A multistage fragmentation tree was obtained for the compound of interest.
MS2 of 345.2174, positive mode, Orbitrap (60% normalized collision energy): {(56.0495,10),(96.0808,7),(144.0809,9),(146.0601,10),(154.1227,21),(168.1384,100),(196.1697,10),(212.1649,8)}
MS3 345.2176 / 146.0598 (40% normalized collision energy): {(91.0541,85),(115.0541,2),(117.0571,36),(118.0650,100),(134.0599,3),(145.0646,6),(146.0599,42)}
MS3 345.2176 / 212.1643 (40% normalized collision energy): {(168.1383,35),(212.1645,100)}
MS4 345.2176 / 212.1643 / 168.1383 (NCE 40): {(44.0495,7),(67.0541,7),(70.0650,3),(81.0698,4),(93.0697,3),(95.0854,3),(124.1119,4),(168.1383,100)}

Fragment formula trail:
C20H29N2O3+, minus C11H21NO2 gives C9H8NO+
C20H29N2O3+, minus C8H7NO gives C12H22NO2+, minus C2H4O gives C10H18NO+
ADDUCT	[M+H]+
FORMULA	C20H28N2O3
SMILES	C12(CCOCC1)CCN(CC(O)COc1ccc3cc[nH]c3c1)CC2
